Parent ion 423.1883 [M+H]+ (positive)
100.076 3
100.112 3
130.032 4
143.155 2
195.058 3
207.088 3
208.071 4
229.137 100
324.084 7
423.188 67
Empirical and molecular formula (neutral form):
C20H30N4O2S2
MS2 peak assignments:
324.084 C14H18N3O2S2+, 229.137 C11H21N2OS+, 130.032 C5H8NOS+
Inferred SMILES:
Cc1sc2nc(CSC(C)C(=O)NCCN3CCCC(C)C3)[nH]c(=O)c2c1C
MS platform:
Orbitrap ID-X
Energy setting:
NCE 20
